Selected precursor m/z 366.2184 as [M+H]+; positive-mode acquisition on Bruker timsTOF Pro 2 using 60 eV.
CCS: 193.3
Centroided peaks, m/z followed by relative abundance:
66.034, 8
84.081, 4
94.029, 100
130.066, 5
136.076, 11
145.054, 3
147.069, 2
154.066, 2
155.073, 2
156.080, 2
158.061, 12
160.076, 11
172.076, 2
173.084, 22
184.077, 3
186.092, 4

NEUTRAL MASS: 365.2103
PRECURSOR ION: C22H28N3O2+
FRAGMENTS: 173.084 C11H11NO+, 158.061 C10H8NO+, 94.029 C5H4NO+
DIAGNOSTIC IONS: 130.066 = indolylmethyl (quinolinium); 84.081 = tetrahydropyridinium (piperidine type)
FORMULA: C22H27N3O2
RDBE: 11
GROUPS: amide; methoxy; benzene ring; indole; piperidine
SMILES: c1[nH]c2ccc(OC)cc2c1C1CCN(C(=O)c2cccn2C(C)C)CC1
